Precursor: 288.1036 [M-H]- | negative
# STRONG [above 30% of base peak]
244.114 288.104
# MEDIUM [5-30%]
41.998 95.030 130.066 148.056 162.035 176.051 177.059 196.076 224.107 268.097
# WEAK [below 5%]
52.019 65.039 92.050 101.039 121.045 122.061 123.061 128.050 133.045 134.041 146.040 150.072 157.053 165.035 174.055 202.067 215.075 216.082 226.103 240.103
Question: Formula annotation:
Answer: C16H16FNO3
Question: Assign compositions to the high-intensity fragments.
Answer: 244.114 C15H15FNO-; 148.056 C9H7FN-; 41.998 CNO-
Question: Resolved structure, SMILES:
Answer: C1(C(=O)N2CCc3c(F)ccc(C(=O)O)c3C2)CC=CC1
Question: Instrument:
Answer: Orbitrap ID-X
Question: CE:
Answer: merged NCE 20/30/60
